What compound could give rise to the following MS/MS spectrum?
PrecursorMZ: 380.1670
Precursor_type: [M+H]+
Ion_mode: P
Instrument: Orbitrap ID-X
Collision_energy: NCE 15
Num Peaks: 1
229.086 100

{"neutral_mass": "379.1595", "precursor_ion": "C20H24F2NO4+", "fragments": "229.086 C14H13O3+", "formula": "C20H23F2NO4", "rdbe": "9", "groups": "ester; alcohol; tertiary amine; benzene ring; piperidine; furan", "smiles": "CCOC(=O)c1ccc(-c2ccc(CN3CCC(O)(C(F)F)CC3)o2)cc1"}
